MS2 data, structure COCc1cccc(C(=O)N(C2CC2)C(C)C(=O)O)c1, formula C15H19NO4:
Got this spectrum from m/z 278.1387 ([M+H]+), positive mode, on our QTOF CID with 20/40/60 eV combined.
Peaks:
* 149.060 1.00 "C9H9O2+"
* 89.039 0.57 "C7H5+"
* 121.065 0.11 "C8H9O+"
* 91.054 0.06 "C7H7+"
* 84.081 0.05 "C5H10N+"
* 119.048 0.04 "C8H7O+"
* 77.038 0.02 "C6H5+"
CCS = 162.5
